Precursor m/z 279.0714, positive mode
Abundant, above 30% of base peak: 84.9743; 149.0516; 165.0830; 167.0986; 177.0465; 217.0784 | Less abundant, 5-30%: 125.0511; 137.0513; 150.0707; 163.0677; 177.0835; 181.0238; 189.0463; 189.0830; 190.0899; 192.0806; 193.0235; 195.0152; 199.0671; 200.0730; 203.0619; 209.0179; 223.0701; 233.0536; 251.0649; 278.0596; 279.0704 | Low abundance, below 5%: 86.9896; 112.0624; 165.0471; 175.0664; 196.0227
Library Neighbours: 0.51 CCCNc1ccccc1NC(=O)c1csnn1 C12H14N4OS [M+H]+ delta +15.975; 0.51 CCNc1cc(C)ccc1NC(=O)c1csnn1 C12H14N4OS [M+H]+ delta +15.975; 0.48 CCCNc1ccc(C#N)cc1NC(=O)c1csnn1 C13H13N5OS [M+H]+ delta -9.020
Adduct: [M+H]+
Formula: C12H11FN4OS
Precursor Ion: C12H12FN4OS+
Fragments: 177.0465 C9H6FN2O+, 167.0986 C9H12FN2+, 149.0516 C8H6FN2+
Smiles: O=C(Nc1ccc(F)cc1NC1CC1)c1csnn1
Instrument: Bruker timsTOF Pro 2
Collision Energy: 20 eV
Ccs: 158.7
